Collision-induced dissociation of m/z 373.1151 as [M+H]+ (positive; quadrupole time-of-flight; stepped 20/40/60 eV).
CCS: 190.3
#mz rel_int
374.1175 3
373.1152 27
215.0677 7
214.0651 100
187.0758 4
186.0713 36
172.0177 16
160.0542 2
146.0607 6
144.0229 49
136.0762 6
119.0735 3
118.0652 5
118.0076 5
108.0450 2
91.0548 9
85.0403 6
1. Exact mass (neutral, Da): 372.1068
2. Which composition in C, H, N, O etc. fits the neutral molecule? C15H18F2N4O3S
3. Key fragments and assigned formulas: 172.0177 C5H6N3O2S+; 144.0229 C4H6N3OS+; 136.0762 C8H10NO+
4. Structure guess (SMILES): CCCn1c(O)nnc1SC(C)C(=O)Nc1ccc(OC(F)F)cc1
5. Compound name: N-[4-(difluoromethoxy)phenyl]-2-[(5-hydroxy-4-propyl-4H-1,2,4-triazol-3-yl)sulfanyl]propanamide
